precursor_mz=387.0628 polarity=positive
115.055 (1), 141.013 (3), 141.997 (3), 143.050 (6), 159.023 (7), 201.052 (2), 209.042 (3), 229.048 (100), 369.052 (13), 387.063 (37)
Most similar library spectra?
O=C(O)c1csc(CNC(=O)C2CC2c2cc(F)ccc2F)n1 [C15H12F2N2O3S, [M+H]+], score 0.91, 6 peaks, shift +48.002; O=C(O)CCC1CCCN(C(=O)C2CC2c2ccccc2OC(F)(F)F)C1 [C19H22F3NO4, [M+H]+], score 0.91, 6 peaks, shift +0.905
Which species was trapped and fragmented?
[M+H]+
Composition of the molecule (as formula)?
C16H13F3N2O4S
Best-matching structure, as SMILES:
O=C(O)c1csc(CNC(=O)C2CC2c2ccccc2OC(F)(F)F)n1
MS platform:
Bruker timsTOF Pro 2
Which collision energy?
20 eV
Collision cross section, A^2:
177.4
